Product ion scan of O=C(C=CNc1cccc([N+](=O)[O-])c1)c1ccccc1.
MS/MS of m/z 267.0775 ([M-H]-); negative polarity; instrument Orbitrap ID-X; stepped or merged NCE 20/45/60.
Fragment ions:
# big peaks (> 30 %)
267.077
# mid-size peaks (5–30 %)
45.993, 131.037, 132.045, 137.035, 144.045, 218.061, 220.076, 236.071
# small peaks (≤ 5 %)
90.034, 102.034, 107.037, 116.050, 221.084, 249.066
